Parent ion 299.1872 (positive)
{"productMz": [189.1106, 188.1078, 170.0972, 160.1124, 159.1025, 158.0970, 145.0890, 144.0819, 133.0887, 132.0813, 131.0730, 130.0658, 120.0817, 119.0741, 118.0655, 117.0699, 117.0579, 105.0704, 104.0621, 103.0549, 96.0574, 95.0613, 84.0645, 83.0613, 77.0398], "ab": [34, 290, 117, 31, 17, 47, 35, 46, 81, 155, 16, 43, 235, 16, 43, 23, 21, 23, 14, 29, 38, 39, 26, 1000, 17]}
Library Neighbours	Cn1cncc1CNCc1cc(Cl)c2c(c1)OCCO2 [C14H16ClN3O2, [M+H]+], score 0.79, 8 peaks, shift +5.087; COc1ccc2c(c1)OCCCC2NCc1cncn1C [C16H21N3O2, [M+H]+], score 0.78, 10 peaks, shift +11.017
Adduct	[M+H]+
Candidate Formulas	C17H22N4O (+1.9 ppm), C9H26N6O3S (+4.1 ppm), C12H22F4N4 (+6.3 ppm); 18 CHNOPSFCl formulas within 10 ppm
Formula	C17H22N4O
Fragments	188.1078 C12H14NO+, 120.0817 C8H10N+, 83.0613 C4H7N2+
Smiles	CC(NCc1cncn1C)c1ccc(N2CCCC2=O)cc1
Instrument	Bruker timsTOF Pro 2
Collision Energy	60 eV
Ccs	165.3
